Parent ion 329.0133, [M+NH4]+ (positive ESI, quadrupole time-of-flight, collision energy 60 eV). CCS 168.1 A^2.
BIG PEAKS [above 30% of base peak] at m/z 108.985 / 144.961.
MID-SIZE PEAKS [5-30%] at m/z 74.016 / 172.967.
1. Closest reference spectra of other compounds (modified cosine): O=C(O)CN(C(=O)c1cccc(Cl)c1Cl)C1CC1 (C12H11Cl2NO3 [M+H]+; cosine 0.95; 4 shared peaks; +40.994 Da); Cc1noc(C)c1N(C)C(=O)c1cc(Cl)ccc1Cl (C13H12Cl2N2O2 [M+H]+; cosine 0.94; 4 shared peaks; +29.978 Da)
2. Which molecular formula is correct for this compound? C10H11Cl2NO4S
3. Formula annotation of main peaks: 144.961 C6H3Cl2+; 108.985 C6H2Cl+; 74.016 C6H2+
4. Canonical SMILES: CC(CC(=O)O)NS(=O)(=O)c1cccc(Cl)c1Cl
5. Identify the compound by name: (3R)-3-(2,3-dichlorobenzenesulfonamido)butanoic acid
